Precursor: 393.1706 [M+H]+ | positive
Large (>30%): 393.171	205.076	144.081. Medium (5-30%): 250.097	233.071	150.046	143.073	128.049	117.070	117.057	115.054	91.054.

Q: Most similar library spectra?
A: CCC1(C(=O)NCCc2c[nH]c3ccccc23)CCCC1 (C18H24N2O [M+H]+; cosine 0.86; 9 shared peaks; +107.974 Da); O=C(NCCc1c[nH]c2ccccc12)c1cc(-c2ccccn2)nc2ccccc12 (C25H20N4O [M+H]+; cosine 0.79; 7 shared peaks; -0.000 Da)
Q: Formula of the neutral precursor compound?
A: C25H20N4O
Q: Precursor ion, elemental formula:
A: C25H21N4O+
Q: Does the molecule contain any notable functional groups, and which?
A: amide; benzene ring; pyridine; indole
Q: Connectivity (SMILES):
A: c1(-c2cc(C(=O)NCCc3c[nH]c4ccccc34)c3ccccc3n2)cccnc1
Q: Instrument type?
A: Orbitrap ID-X, MSn scans merged into one pseudo-MS2
Q: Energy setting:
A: NCE 20/40/45/60 merged
